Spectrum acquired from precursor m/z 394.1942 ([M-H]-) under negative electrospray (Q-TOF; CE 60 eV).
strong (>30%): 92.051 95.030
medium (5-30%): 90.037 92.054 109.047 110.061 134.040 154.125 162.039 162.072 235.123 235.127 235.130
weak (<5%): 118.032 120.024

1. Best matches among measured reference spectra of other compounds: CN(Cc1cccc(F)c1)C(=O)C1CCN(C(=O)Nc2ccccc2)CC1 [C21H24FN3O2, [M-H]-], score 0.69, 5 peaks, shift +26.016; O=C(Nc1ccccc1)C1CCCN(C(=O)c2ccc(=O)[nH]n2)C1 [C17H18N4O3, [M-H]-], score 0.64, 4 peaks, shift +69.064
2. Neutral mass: 395.2009
3. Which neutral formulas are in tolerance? C23H26FN3O2 (+1.4 ppm), C16H34N3O4PS (+1.8 ppm), C15H27F6N3O2 (+1.8 ppm); 65 CHNOPSFCl formulas within 10 ppm
4. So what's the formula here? C23H26FN3O2
5. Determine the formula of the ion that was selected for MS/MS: C23H25FN3O2-
6. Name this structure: N4-cyclopropyl-N4-[(4-fluorophenyl)methyl]-N1-phenylpiperidine-1,4-dicarboxamide
7. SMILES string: O=C(Nc1ccccc1)N1CCC(C(=O)N(Cc2ccc(F)cc2)C2CC2)CC1
